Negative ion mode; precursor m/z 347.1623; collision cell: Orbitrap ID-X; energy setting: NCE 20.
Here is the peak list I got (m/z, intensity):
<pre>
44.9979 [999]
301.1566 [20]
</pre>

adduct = [M+HCOO]-
formula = C17H22N2O3
groups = alcohol; urea; benzene ring; furan
smiles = O=C(NCCCc1ccccc1)NCCC(O)c1ccoc1
